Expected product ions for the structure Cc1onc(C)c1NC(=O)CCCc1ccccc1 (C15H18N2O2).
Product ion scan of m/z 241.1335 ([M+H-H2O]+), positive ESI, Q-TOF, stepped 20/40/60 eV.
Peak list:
weak, below 5%: m/z 65.0391; 79.0546 [C6H7+]; 93.0700 [C7H9+]; 96.0447 [C5H6NO+]; 115.0548; 132.0572
medium, 5-30%: m/z 77.0390 [C6H5+]; 103.0548 [C8H7+]; 104.0622 [C8H8+]; 117.0701 [C9H9+]; 119.0860 [C9H11+]
strong, above 30% of base peak: m/z 91.0546 [C7H7+]; 147.0812 [C10H11O+]; 223.1238; 241.1343 [C15H17N2O+]
Collision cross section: 159.2
